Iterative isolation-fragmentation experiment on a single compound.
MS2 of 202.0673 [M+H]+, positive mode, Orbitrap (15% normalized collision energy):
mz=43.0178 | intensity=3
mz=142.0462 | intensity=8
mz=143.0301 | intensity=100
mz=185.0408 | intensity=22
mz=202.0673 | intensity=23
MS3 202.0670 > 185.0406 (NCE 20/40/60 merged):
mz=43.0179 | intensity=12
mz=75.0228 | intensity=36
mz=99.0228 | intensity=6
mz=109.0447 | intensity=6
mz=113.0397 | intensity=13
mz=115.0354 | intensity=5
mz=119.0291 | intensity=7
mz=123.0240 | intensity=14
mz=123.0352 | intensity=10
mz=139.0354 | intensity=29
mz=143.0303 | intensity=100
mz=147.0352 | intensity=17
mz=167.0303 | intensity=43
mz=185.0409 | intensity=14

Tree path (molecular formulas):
C9H10F2NO2+ -(H3N)-> C9H7F2O2+
What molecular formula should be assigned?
C9H9F2NO2
Structure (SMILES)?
NC(CC(=O)O)c1c(F)cccc1F
